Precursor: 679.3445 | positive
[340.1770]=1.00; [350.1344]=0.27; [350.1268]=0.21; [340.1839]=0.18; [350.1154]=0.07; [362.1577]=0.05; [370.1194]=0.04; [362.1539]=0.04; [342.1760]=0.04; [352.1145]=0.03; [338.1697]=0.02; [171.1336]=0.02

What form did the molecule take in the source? [2M+H]+. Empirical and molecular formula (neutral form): C18H21N5O2. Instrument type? Bruker timsTOF Pro 2. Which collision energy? 20 eV. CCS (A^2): 251.8.
